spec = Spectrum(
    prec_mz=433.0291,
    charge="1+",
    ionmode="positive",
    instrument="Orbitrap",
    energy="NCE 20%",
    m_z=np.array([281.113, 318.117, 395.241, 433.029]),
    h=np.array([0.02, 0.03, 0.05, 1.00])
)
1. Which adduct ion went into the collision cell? [M+H]+
2. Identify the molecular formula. C21H13BrN4O2
3. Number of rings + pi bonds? 17
4. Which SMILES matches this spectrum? n1c(-c2ccco2)n(-c2ccc(Br)cc2)c(=O)c2cnn(-c3ccccc3)c12
